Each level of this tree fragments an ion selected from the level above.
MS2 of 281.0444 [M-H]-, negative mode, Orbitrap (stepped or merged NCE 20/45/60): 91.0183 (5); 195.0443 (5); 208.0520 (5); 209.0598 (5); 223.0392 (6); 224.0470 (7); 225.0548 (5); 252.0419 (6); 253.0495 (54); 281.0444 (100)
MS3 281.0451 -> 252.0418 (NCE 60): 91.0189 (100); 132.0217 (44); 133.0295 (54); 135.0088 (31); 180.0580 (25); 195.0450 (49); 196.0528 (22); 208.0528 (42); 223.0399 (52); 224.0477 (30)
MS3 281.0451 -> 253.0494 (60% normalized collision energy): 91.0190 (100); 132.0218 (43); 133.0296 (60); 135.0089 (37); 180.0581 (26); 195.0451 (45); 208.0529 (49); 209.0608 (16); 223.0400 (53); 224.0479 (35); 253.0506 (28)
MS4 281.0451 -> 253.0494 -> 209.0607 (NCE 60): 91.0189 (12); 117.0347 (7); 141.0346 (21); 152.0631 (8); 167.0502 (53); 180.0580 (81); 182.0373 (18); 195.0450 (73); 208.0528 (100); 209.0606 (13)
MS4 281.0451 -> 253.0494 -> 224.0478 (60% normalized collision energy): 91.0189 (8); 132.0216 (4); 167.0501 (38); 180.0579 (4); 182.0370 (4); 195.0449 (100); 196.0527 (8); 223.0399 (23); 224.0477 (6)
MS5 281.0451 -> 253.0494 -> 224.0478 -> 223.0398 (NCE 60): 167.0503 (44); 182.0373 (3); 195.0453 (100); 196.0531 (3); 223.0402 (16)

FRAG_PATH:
C16H9O5- -(CHO)-> C15H8O4-
C16H9O5- -(CO)-> C15H9O4- -(CO2)-> C14H9O2-
C16H9O5- -(CO)-> C15H9O4- -(CHO)-> C14H8O3- -(H)-> C14H7O3-
Which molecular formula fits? C16H10O5
Structural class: Isoflavonoids
Origin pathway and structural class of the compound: Shikimates and Phenylpropanoids > Isoflavonoids > Isoflavones
Candidate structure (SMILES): c12ccc(O)cc1occ(-c1ccc3c(c1)OCO3)c2=O
Compound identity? Pseudobaptigenin
Where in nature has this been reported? Trifolium pratense, Spatholobus suberectus, Dalbergia spruceana, Dalbergia frutescens
